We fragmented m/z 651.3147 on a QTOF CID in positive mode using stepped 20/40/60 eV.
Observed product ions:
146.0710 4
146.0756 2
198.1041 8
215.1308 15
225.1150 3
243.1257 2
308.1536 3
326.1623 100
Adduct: [2M+H]+
Neutral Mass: 325.1539
Formula: C17H19N5O2
Fragments: 326.1623 C17H20N5O2+; 308.1536 C17H18N5O+; 198.1041 C12H12N3+; 146.0710 C8H8N3+
Smiles: O=C1CCC(C(=O)N2CCCC2c2nc(-c3ccccc3)n[nH]2)N1
